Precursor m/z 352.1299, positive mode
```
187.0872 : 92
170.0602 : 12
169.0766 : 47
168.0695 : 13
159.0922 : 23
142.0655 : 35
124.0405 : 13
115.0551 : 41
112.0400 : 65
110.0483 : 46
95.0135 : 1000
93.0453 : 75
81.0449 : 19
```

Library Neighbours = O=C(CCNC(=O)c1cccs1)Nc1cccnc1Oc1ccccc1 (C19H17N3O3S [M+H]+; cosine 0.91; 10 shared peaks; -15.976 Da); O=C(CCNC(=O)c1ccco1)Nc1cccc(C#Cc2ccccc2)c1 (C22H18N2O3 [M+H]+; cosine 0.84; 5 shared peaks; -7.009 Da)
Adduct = [M+H]+
Neutral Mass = 351.1219
Formula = C19H17N3O4
Smiles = O(c1ccccc1)c1ncccc1NC(=O)CCNC(=O)c1ccco1
Name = 3-[(furan-2-yl)formamido]-N-(2-phenoxypyridin-3-yl)propanamide
Instrument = Bruker timsTOF Pro 2
Collision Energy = 60 eV
Ccs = 183.3
